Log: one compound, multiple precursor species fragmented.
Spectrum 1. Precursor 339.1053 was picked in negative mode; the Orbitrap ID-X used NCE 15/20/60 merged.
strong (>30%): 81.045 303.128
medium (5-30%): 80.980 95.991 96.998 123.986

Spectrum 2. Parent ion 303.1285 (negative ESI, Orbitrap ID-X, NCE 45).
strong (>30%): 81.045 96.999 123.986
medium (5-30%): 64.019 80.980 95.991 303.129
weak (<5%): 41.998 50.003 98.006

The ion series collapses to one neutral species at 304.1359 from 339.1053 as [M+Cl]-, 304.1358 from 303.1285 as [M-H]-.
Determine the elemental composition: C15H20N4OS
Assigned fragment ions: from the [M-H]- precursor, 123.986 C5H2NOS-; 96.999 C4H3NS-; 95.991 C4H2NS-; 81.045 C4H5N2-; 80.980 C4HS-
Structure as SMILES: Cc1nccn1CC1CCN(C(=O)Nc2cccs2)CC1
